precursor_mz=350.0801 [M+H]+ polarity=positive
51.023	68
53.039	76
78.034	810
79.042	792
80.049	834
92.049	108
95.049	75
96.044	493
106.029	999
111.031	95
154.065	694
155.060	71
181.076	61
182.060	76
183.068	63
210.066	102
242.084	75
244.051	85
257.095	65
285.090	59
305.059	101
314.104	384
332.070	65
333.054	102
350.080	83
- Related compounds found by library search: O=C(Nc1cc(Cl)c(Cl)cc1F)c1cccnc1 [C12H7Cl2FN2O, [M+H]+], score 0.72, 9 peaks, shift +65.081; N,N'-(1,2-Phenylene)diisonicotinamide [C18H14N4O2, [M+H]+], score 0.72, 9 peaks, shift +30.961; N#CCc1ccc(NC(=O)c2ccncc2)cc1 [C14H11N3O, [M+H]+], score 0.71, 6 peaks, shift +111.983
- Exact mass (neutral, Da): 349.0730
- Formula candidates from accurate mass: C13H17F2N3O2S2 (-0.6 ppm), C18H12ClN5O (-0.6 ppm), C16H16FN3OS2 (+2.7 ppm), C15H18ClF2NO2S (+3.8 ppm), C19H7N7O (+4.6 ppm); 48 CHNOPSFCl formulas within 5 ppm
- Which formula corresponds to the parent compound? C18H12ClN5O
- Fragment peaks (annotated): 314.104 C18H12N5O+, 106.029 C6H4NO+, 80.049 C5H6N+, 79.042 C5H5N+, 78.034 C5H4N+
- Which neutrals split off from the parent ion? ClH (hydrogen chloride) to 314.104
- Total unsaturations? 15
- Canonical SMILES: O=C(Nc1cc2nn(-c3ccccc3)nc2cc1Cl)c1cccnc1
- Molecule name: N-(6-chloro-2-phenyl-2H-benzotriazol-5-yl)pyridine-3-carboxamide
- Instrument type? Orbitrap ID-X
- Energy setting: NCE 60%
